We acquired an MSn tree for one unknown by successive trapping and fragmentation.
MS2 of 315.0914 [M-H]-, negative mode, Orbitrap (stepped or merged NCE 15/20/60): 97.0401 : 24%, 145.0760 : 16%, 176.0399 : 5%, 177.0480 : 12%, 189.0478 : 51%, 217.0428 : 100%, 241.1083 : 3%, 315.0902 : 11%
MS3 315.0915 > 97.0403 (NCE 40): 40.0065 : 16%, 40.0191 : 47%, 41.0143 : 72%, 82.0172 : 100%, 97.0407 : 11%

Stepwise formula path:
C15H15N4O2S- -(C11H10N2OS)-> C4H5N2O-
Deduce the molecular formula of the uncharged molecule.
C15H16N4O2S
Structure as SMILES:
Cc1cc(NC(=O)CSc2nc3cc(C)c(C)cc3[nH]2)no1
State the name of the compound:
2-[(5,6-dimethyl-1H-benzimidazol-2-yl)sulfanyl]-N-(5-methyl-1,2-oxazol-3-yl)acetamide
